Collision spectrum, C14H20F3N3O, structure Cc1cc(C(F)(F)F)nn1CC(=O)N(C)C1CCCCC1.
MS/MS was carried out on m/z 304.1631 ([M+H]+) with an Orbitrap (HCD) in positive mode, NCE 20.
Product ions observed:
83.0854 (5.9)(C6H11+) 163.0481 (2.8)(C6H6F3N2+) 204.0747 (5.6)(C8H9F3N3+) 222.0852 (100.0)(C8H11F3N3O+) 304.1638 (13.1)(C14H21F3N3O+)
